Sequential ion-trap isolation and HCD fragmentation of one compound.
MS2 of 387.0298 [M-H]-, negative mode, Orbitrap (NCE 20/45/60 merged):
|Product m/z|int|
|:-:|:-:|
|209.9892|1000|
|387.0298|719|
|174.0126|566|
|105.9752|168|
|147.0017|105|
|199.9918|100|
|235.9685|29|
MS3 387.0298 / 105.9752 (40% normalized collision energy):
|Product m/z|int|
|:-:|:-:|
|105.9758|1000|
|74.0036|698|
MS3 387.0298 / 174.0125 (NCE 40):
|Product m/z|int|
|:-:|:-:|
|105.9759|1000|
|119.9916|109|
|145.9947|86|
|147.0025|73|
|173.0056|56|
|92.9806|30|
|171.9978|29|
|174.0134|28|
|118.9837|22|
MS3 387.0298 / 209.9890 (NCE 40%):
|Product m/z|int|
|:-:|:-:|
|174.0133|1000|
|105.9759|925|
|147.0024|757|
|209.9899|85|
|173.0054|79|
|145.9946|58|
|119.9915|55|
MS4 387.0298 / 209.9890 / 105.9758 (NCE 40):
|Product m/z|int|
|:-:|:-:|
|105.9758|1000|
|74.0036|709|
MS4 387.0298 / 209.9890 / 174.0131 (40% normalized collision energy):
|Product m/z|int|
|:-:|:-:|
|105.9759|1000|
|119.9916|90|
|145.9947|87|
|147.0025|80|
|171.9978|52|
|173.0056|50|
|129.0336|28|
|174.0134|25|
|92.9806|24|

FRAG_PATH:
C15H11ClF3N4OS-, minus C7H6F3NO gives C8H5ClN3S-, minus ClH gives C8H4N3S-
Question: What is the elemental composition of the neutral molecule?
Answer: C15H12ClF3N4OS
Question: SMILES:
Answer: O=C(Nc1cnc(-c2ccc(Cl)s2)nc1)N1CC2CC2(C(F)(F)F)C1
